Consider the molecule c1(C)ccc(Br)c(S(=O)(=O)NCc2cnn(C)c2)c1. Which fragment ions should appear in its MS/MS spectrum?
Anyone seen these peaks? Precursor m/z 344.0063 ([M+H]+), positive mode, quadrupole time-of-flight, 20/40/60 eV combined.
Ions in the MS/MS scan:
m/z  relative abundance  Ion
83.0606  513  C4H7N2+
90.0473  156  C7H6+
95.0611  999  C5H7N2+
96.0564  103  C4H6N3+
110.0719  195  C5H8N3+
168.9652  205  C7H6Br+
344.0062  360  C12H15BrN3O2S+
